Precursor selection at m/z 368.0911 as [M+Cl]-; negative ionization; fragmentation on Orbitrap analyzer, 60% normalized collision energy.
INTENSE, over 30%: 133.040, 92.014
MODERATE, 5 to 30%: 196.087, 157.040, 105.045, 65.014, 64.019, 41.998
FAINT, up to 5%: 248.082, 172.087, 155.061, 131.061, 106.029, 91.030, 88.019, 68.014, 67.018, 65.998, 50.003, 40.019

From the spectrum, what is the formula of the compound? C18H15N5O2. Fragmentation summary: 133.040 C7H5N2O-, 105.045 C6H5N2-, 65.014 C3HN2-, 64.019 C4H2N-, 41.998 CNO-. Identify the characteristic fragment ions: 41.998 = cyanate. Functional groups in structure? amide, benzene ring, furan, pyrazole. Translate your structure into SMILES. c1cocc1-c1cc(C(=O)Nc2cccc(-n3ccc(C)n3)c2)[nH]n1.
